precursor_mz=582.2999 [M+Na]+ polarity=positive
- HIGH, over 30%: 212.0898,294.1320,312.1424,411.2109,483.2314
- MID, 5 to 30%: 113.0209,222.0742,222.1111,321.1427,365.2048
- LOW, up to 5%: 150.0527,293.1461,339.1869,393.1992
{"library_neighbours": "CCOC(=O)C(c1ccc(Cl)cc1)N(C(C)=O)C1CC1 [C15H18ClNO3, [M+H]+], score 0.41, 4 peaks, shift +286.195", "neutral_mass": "559.3105", "formula": "C26H45N3O10", "precursor_ion": "C26H45N3NaO10+", "fragments": "411.2109 C18H32N2NaO7+, 321.1427 C14H22N2NaO5+, 294.1320 C13H21NNaO5+, 222.0742 C9H13NNaO4+, 212.0898 C8H15NNaO4+", "class": "Depsipeptides", "smiles": "CC(O)C(=O)NC(C(=O)OC(C(=O)NC(C(=O)OC(C)C(=O)NC(C(=O)O)C(C)C)C(C)C)C(C)C)C(C)C", "instrument": "Orbitrap ID-X", "collision_energy": "45% (normalized)"}
